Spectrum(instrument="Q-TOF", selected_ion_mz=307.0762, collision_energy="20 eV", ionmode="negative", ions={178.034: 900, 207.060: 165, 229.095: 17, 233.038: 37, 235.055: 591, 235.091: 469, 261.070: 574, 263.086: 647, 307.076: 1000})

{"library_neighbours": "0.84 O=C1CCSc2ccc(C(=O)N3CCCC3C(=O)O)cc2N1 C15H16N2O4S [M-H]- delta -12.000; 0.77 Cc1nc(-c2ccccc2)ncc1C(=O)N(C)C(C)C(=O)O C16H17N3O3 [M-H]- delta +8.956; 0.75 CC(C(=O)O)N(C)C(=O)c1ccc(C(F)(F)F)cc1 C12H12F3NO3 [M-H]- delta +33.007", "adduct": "[M-H]-", "candidate_formulas": "C14H16N2O4S (+1.3 ppm), C12H18FO6P (+3.2 ppm), C7H11ClF2N10 (+3.3 ppm), C10H18ClN4O3P (+9.6 ppm); 63 CHNOPSFCl formulas within 10 ppm", "formula": "C14H16N2O4S", "fragments": "263.086 C13H15N2O2S-; 235.055 C11H11N2O2S-; 178.034 C9H8NOS-", "groups": "carboxylic acid; amide; lactam; thioether; benzene ring", "smiles": "CC(C(=O)O)N(C)C(=O)c1ccc2c(c1)NC(=O)CCS2"}
